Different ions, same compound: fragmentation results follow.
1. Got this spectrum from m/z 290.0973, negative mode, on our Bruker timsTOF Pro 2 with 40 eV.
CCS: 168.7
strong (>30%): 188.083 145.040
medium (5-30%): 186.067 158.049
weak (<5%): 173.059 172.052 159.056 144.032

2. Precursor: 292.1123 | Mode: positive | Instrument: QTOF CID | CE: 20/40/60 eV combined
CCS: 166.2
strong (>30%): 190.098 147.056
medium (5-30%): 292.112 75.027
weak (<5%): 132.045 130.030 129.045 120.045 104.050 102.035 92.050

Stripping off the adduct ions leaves 291.1046 from 290.0973 as [M-H]-, 291.1050 from 292.1123 as [M+H]+.
{"formula": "C14H17N3O2S", "fragments": "from the [M+H]+ precursor, 190.098 C10H12N3O+; 147.056 C8H7N2O+; 130.030 C8H4NO+; 75.027 C3H7S+", "smiles": "CSC(C)C(=O)N(C)Cc1nc2ccccc2c(=O)[nH]1"}
